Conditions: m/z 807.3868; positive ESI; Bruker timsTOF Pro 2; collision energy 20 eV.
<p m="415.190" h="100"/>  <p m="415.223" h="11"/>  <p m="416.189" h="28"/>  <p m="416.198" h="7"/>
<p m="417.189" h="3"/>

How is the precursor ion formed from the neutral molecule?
[2M+Na]+
Proposed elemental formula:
C18H28N6O2S
